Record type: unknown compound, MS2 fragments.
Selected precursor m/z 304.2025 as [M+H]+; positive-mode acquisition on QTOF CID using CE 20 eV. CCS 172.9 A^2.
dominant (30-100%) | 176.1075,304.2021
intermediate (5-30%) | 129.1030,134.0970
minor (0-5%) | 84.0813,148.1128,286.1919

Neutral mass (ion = [M+H]+): 304.2025 - 1.0073 = 303.1952 Da.
Even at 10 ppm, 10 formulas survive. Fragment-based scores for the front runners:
C17H25N3O2 +1.8 ppm, 100%
C14H26FN3O3 -2.0 ppm, 15%
C12H26ClN7 +4.6 ppm, 76%
C10H22FN9O +6.9 ppm, 100%
C14H29N3O2S -9.3 ppm, 15%
Candidate C17H25N3O2 preferred (+1.8 ppm, RDBE 7); candidates such as C10H22FN9O achieve the same coverage only with more heteroatom kinds.
Fragment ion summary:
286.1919 C17H24N3O+, loss of water (H2O)
176.1075 C11H14NO+, loss of C6H12N2O
148.1128 C10H14N+, loss of C7H12N2O2
134.0970 C9H12N+, loss of C8H14N2O2
129.1030 C6H13N2O+, loss of C11H13NO
Q: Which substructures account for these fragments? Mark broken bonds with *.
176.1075 *C(=O)CCc1cccc(N(C)C)c1
148.1128 *CCc1cccc(N(C)C)c1
134.0970 *Cc1cccc(N(C)C)c1
129.1030 *NC1CCCCNC1=O
The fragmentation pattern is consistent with CN(C)c1cccc(CCC(=O)NC2CCCCNC2=O)c1, formula C17H25N3O2.
